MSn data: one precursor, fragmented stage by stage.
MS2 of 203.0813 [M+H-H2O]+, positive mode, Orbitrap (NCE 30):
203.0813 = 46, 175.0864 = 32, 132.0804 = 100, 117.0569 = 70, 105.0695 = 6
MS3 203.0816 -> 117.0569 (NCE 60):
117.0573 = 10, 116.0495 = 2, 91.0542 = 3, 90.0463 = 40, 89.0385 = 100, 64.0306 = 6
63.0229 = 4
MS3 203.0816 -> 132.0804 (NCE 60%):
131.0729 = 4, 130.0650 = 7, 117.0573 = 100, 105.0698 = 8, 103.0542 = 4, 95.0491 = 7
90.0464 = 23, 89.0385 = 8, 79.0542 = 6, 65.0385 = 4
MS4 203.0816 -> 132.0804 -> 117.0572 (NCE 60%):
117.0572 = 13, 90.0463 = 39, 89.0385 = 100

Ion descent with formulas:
C11H11N2O2+ -(C3H4NO2)-> C8H7N+
C11H11N2O2+ -(C2HNO2)-> C9H10N+ -(CH3)-> C8H7N+
- What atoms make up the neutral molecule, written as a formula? C11H12N2O3
- Give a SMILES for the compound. Cc1c(C(=O)O)cccc1N1CCNC1=O
